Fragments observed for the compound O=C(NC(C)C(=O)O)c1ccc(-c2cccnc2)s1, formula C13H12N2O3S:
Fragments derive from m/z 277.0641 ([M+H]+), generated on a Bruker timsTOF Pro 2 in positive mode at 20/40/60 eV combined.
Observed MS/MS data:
s >30%: [277.065 [C13H13N2O3S+], 231.059 [C12H11N2OS+], 162.038 [C9H8NS+]]
m 5-30%: [233.075 [C12H13N2OS+], 205.044 [C10H9N2OS+], 161.030 [C9H7NS+], 160.022 [C9H6NS+], 117.058, 104.050]
w <5%: [204.049, 203.065 [C11H11N2S+], 187.033 [C10H7N2S+], 135.023, 130.066, 91.055, 78.035 [C5H4N+]]
CCS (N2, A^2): 171.4
